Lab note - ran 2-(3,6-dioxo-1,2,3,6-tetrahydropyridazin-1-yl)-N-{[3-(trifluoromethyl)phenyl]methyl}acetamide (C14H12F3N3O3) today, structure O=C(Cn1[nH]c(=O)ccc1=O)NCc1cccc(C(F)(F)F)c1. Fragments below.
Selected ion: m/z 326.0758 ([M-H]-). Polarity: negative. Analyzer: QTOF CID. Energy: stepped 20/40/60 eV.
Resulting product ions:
110.0116	483
111.0197	544
145.0260	564
160.0455	59
174.0546	26
174.0571	44
202.0513	29
229.0601	423
268.0674	68
268.0882	32
326.0749	999
